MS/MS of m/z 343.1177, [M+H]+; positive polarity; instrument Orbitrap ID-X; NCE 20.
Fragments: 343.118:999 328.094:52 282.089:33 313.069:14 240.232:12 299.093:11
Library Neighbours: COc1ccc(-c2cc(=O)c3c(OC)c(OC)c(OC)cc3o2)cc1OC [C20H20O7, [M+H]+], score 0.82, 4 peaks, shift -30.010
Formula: C19H18O6
Class: Flavonoids / O-methylated flavonoids
Np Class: Shikimates and Phenylpropanoids / Flavonoids / Flavones
Groups: methoxy, benzene ring
Smiles: COc1ccc(-c2cc(=O)c3c(OC)c(OC)c(OC)cc3o2)cc1
Name: Scutellarein tetramethyl ether
